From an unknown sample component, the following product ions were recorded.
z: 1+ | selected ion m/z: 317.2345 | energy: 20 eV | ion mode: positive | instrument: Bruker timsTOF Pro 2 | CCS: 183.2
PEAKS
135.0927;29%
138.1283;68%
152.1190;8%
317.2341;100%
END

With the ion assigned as [M+H]+, the free molecule has mass 317.2345 - 1.0073 = 316.2272.
Of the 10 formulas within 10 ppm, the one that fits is C18H28N4O (+2.9 ppm, RDBE 7).
Assigned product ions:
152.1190 C8H14N3+, loss of C10H15NO
138.1283 C9H16N+, loss of C9H13N3O
135.0927 C8H11N2+, loss of C10H18N2O
Substructures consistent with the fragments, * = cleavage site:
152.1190 *NCc1cc(C2CC2)nn1C
138.1283 *C1NCCC2CCCCC21
135.0927 *Cc1cc(C2CC2)nn1C
Formula C18H28N4O - structure Cn1nc(C2CC2)cc1CNC(=O)C1NCCC2CCCCC21.
